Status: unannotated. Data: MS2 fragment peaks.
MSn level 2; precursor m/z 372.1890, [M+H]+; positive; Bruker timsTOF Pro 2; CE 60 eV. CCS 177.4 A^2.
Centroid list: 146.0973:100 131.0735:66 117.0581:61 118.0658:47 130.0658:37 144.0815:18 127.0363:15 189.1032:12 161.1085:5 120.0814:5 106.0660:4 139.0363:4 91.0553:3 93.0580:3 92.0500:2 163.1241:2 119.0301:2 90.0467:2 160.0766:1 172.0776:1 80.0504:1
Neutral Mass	371.1809
Precursor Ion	C21H24F2N3O+
Fragments	189.1032 C11H13N2O+; 139.0363 C8H5F2+; 127.0363 C7H5F2+
Formula	C21H23F2N3O
Rdbe	11
Groups	urea, benzene ring, pyridine, piperidine, aryl fluoride
Smiles	O=C(NCC1(c2ccc(F)cc2F)CC1)N1CCC(c2ccccn2)CC1
Name	N-{[1-(2,4-difluorophenyl)cyclopropyl]methyl}-4-(pyridin-2-yl)piperidine-1-carboxamide
